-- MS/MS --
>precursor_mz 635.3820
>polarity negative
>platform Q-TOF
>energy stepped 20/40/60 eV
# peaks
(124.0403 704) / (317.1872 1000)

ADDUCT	[2M-H]-
FORMULA	C18H26N2O3
SMILES	CC1(C)CN(C(=O)CCn2c(C)cc(O)cc2=O)C2CCCC21
